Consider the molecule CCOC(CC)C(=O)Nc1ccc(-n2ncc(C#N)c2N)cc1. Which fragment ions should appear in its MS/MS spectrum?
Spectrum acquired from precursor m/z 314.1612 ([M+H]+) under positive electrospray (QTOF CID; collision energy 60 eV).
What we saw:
144.057 93
156.058 59 C9H6N3+
157.064 100
171.068 86 C9H7N4+
183.069 52 C10H7N4+
184.075 79
210.078 58 C11H8N5+
224.094 49 C12H10N5+
